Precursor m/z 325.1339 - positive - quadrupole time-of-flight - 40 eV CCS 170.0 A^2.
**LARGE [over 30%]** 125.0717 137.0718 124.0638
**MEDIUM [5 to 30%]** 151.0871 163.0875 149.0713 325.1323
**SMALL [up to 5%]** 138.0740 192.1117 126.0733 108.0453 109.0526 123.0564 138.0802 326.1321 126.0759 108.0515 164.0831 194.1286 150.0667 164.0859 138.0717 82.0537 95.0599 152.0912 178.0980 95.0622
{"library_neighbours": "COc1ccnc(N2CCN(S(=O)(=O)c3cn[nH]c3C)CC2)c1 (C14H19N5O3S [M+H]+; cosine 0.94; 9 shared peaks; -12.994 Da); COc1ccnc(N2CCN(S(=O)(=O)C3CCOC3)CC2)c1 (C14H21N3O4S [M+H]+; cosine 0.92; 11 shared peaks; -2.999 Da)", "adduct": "[M+H]+", "formula": "C14H20N4O3S", "fragments": "137.0718 C7H9N2O+, 125.0717 C6H9N2O+, 124.0638 C6H8N2O+", "rdbe": "7", "groups": "methoxy, nitrile, sulfonamide, pyridine, piperazine", "smiles": "COc1ccnc(N2CCN(S(=O)(=O)CCCC#N)CC2)c1"}
